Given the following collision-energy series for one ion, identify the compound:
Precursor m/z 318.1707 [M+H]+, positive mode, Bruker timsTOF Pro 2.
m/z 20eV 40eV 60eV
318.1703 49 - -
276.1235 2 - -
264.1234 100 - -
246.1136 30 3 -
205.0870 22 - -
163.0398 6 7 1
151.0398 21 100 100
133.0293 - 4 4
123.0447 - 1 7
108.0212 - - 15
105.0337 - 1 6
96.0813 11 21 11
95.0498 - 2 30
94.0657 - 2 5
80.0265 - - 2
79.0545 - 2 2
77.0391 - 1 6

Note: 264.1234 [C14H18NO4+] is the top peak at low CE, replaced by 151.0398 [C8H7O3+] once the energy is high.
formula: C18H23NO4
smiles: O(CC1CC1)c1cc(OC)ccc1C(=O)N1CC(O)C2(CC2)C1
